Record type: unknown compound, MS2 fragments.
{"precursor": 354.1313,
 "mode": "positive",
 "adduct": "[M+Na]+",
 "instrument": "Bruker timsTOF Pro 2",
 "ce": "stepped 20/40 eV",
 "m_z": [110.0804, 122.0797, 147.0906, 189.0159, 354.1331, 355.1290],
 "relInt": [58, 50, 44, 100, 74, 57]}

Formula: C18H21NO5
Groups: carboxylic acid; amide; benzene ring; furan
Smiles: Cc1coc(CC(=O)O)c1C(=O)N(C)c1ccc(OC(C)C)cc1
